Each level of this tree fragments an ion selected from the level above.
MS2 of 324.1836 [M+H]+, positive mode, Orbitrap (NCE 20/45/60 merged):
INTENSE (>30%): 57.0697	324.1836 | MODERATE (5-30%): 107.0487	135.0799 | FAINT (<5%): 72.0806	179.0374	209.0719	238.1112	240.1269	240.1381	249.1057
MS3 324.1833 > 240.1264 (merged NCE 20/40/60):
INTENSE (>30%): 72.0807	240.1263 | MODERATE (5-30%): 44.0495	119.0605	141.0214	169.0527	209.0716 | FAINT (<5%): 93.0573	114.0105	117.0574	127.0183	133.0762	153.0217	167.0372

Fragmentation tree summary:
C17H27ClN3O+ -(C5H8O)-> C12H19ClN3+
1. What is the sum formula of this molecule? C17H26ClN3O
2. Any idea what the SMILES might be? Clc1cccc(NC(=O)C(C)(C)C)c1N1CCN(CC)CC1
